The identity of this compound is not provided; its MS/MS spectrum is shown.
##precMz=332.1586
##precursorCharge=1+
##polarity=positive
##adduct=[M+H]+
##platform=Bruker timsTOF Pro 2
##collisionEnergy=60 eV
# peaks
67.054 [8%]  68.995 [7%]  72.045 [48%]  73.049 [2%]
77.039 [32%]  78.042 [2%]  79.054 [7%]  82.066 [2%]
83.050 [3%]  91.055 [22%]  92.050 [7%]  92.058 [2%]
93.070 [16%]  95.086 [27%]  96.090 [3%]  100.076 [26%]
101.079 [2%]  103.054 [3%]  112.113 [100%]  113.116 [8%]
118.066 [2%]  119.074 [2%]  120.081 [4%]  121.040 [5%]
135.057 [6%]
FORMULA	C15H20F3N3O2
SMILES	O=C(NC1(c2noc(C(F)(F)F)n2)CCCCCC1)C1CCC1
